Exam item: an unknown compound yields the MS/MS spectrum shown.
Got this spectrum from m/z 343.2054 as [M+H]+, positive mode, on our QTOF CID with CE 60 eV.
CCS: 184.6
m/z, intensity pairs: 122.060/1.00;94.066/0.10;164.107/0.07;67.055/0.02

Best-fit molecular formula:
C17H30N2O3S
Propose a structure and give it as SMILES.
C(=O)(NCC(CC)(CC)S(C)(=O)=O)c1cc(C)n(C(C)C)c1C
